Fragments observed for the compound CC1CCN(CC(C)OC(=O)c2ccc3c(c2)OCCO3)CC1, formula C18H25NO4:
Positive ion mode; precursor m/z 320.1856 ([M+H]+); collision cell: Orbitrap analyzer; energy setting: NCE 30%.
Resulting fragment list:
{"ms2": [[140.1433, 100.0, "C9H18N+"], [163.0390, 15.5, "C9H7O3+"], [221.0811, 21.7, "C12H13O4+"], [320.1858, 14.7, "C18H26NO4+"]]}
